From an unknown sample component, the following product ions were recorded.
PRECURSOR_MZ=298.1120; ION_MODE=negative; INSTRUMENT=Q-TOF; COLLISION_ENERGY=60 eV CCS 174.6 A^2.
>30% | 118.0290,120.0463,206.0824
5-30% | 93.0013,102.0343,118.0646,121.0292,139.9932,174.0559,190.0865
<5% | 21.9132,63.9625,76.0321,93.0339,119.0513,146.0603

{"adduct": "[M-H]-", "formula": "C14H21NO4S", "smiles": "CCS(=O)(=O)c1ccc(C(C)NC(=O)CCOC)cc1"}
